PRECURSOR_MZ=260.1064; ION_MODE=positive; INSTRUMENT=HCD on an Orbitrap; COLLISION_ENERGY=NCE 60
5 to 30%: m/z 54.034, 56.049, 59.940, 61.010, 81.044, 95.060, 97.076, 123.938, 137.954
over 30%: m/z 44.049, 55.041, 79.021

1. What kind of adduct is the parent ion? [M+H]+
2. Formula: C10H17N3O3S
3. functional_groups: sulfonamide; pyrazole
4. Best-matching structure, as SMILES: CCOC1CN(S(=O)(=O)c2c(C)cnn2C)C1
